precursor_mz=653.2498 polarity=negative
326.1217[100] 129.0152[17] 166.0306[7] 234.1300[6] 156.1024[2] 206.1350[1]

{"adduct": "[2M-H]-", "formula": "C16H19F2NO4", "smiles": "O=C(O)CC1CCCN(C(=O)COc2ccc(F)cc2F)CC1", "instrument": "Bruker timsTOF Pro 2", "collision_energy": "20/40/60 eV combined", "ccs": "242.4"}
